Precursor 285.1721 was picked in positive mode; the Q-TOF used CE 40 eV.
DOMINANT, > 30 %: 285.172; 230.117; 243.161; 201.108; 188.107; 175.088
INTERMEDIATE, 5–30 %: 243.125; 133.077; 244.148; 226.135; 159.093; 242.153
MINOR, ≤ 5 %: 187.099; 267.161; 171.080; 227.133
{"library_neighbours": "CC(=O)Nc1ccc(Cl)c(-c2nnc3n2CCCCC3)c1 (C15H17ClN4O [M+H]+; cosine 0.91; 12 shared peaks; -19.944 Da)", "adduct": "[M+H]+", "neutral_mass": "284.1637", "candidate_formulas": "C14H25N2O2P (-1.9 ppm), C16H20N4O (+3.9 ppm), C15H24O5 (+8.6 ppm); 16 CHNOPSFCl formulas within 10 ppm", "formula": "C16H20N4O", "smiles": "CC(=O)Nc1cc(-c2nnc3n2CCCCC3)ccc1C"}
